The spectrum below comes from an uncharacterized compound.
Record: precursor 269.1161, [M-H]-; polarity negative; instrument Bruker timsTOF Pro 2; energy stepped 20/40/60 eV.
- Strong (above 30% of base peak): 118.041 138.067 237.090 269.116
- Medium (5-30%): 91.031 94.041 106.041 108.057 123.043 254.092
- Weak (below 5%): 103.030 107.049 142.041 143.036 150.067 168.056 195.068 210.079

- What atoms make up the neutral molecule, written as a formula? C13H14N6O
- Structure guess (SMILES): COC1CC(c2ncn[nH]2)N(c2ccc(C#N)nc2)C1
- Common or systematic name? 5-[(2S,4R)-4-methoxy-2-(1H-1,2,4-triazol-5-yl)pyrrolidin-1-yl]pyridine-2-carbonitrile
